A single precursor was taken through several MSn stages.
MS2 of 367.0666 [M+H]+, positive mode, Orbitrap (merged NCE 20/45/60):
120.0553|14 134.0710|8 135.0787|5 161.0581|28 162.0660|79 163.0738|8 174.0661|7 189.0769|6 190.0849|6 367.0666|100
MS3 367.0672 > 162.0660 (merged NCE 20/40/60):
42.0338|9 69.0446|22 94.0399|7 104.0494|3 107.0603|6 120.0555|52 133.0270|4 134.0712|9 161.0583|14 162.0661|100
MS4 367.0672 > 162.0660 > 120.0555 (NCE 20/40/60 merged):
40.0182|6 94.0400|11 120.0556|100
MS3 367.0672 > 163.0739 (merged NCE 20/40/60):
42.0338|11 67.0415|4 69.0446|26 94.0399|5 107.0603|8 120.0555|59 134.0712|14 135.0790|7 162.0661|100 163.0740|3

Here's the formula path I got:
C15H13F2N4O3S+ -(C7H5F2NO2S)-> C8H8N3O+ -(C2H2O)-> C6H6N3+
C15H13F2N4O3S+ -(C7H4F2NO2S)-> C8H9N3O+
1. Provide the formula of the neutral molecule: C15H12F2N4O3S
2. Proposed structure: c1c(F)cc(F)cc1S(=O)(=O)N1CCc2nc3cc[nH]n3c(=O)c2C1
